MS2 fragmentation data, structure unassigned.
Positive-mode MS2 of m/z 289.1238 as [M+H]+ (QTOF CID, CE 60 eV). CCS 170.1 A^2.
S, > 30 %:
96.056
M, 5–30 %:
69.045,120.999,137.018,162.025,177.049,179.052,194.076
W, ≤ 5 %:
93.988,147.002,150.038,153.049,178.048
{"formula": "C13H16N6S", "smiles": "CCc1cc2c(NCc3cnn(C)n3)nc(C)nc2s1"}
